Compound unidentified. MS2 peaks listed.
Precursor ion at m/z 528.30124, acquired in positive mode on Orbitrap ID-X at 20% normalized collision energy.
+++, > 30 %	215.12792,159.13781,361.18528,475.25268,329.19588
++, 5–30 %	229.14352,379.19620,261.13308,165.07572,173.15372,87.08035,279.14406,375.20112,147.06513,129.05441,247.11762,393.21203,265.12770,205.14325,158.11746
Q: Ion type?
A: [M+NH4]+
Q: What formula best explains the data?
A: C23H42O12
Q: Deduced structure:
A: CCC(C)C(O)C(=O)OC(C(=O)OC(C(=O)OCC(O)C(O)C(O)C(O)CO)C(C)CC)C(C)C
